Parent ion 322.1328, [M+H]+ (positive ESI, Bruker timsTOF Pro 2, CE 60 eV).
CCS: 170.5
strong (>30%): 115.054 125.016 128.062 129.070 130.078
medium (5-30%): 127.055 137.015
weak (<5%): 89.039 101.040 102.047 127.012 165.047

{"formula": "C16H20ClN3O2", "groups": "amide, urea, benzene ring, pyrrolidine, aryl chloride", "smiles": "NC(=O)N1CCC(NC(=O)C2(Cc3ccccc3Cl)CC2)C1"}
